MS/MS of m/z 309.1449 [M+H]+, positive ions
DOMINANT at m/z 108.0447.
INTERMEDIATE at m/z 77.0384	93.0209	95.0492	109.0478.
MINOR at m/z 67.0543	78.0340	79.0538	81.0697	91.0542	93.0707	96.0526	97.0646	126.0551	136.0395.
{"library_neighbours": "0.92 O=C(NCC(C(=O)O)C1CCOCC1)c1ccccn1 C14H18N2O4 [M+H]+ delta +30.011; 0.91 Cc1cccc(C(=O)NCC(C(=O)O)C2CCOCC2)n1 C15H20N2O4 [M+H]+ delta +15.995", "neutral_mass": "308.1372", "formula": "C15H20N2O5", "groups": "carboxylic acid, amide, methoxy, pyridine", "name": "3-[(4-methoxypyridin-2-yl)formamido]-2-(oxan-4-yl)propanoic acid", "smiles": "COc1ccnc(C(=O)NCC(C(=O)O)C2CCOCC2)c1", "instrument": "Bruker timsTOF Pro 2", "collision_energy": "60 eV", "ccs": "174.2"}
